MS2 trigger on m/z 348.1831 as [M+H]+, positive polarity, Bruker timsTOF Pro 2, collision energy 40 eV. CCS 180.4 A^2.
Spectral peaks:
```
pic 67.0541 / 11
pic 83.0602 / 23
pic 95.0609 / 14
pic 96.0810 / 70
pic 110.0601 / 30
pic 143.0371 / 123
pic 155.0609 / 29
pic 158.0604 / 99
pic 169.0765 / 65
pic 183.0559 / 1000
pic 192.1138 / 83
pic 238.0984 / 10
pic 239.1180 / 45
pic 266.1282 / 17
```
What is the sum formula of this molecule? C20H21N5O
SMILES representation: Cc1cnn(C2CCCN(C(=O)c3cc4ccccc4n3CC#N)C2)c1
